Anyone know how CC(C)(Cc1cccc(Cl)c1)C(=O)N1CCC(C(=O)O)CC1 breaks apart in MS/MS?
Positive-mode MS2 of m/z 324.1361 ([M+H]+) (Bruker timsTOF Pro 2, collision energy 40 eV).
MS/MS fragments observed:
strong (>30%): 125.016 [C7H6Cl+]
medium (5-30%): 139.032 167.063 [C10H12Cl+]
weak (<5%): 128.071 [C6H10NO2+] 112.076 [C6H10NO+]
CCS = 172.8
